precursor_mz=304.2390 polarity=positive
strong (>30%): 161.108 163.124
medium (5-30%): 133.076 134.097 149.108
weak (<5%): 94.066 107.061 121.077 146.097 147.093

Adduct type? [M+H]+. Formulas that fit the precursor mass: C18H29N3O (+2.2 ppm), C16H34NO2P (-3.3 ppm), C15H33N3OS (-8.9 ppm); 6 CHNOPSFCl formulas within 10 ppm. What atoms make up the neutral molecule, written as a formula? C18H29N3O. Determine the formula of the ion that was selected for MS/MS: C18H30N3O+. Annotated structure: CC(C)C1OCCC1CNCc1ccc(N2CCCC2)nc1. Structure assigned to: {[(2R,3R)-2-(propan-2-yl)oxolan-3-yl]methyl}({[6-(pyrrolidin-1-yl)pyridin-3-yl]methyl})amine. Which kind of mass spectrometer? Bruker timsTOF Pro 2. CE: 40 eV. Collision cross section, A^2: 183.3.
